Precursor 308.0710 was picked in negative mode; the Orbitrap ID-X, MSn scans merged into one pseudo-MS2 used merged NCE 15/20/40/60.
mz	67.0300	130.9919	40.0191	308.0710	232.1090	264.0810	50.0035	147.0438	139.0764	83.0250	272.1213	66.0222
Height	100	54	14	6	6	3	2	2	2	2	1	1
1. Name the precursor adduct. [M-H]-
2. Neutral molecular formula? C13H15N3O4S
3. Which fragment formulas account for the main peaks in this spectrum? 264.0810 C12H14N3O2S-; 130.9919 C3H3N2O2S-; 67.0300 C3H3N2-
4. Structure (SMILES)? CC(C)(C(=O)O)c1ccc(NS(=O)(=O)c2cnc[nH]2)cc1
